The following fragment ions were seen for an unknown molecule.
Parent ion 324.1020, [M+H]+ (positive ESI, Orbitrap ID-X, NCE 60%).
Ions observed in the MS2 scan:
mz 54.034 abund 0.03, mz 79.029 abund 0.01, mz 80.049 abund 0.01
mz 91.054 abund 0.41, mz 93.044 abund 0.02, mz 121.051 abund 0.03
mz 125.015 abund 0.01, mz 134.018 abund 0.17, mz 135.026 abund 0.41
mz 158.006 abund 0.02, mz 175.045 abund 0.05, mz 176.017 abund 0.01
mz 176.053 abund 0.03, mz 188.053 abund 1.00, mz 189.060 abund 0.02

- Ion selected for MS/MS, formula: C15H14N7S+
- m/z 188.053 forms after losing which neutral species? C4H4N6
- Candidate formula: C15H13N7S
- How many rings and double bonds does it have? 13
- Report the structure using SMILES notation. c1ccc(-c2csc(CCNc3ccc4nnnn4n3)n2)cc1
